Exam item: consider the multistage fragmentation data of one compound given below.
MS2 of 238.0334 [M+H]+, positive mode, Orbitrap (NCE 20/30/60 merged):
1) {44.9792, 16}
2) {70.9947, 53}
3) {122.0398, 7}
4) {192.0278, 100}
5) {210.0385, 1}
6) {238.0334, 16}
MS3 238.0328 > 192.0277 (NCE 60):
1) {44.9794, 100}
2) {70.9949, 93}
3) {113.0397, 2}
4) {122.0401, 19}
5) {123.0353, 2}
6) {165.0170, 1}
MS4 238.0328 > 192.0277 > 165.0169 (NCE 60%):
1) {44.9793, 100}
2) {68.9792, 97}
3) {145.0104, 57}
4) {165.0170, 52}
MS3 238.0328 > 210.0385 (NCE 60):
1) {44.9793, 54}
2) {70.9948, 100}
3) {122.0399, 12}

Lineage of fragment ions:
C11H9FNO2S+ -(CH2O2)-> C10H7FNS+ -(CHN)-> C9H6FS+
C11H9FNO2S+ -(CO)-> C10H9FNOS+
FORMULA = C11H8FNO2S
SMILES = O=C(O)Cc1csc(-c2ccc(F)cc2)n1
